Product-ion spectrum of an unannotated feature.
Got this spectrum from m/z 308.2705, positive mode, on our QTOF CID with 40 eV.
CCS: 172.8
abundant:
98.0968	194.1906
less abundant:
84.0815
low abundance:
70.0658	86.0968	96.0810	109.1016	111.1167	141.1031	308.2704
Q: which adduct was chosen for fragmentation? [M+H]+. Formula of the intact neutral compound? C18H33N3O. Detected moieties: amide; tertiary amine; piperidine; pyrrolidine. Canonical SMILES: NC(=O)C1CCCN1C1CCN(CC2CCCCCC2)CC1. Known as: 1-[1-(cycloheptylmethyl)piperidin-4-yl]pyrrolidine-2-carboxamide.
